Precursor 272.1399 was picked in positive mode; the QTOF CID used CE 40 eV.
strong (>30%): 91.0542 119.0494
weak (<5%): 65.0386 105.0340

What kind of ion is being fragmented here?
[M+H]+
Provide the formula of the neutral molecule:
C15H17N3O2
Structure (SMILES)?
Cc1ccc(C(=O)N2CCCCC2c2ncon2)cc1
